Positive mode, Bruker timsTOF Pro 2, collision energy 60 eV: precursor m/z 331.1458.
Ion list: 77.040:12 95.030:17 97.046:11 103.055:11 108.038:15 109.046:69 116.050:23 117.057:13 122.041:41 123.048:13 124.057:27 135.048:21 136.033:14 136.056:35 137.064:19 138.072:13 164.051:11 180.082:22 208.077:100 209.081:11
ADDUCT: [M+H]+
NEUTRAL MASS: 330.1380
FORMULA: C18H19FN2O3
RDBE: 10
SMILES: Cc1ccc(O)c(NC(=O)c2ccc(N3CCOCC3)c(F)c2)c1
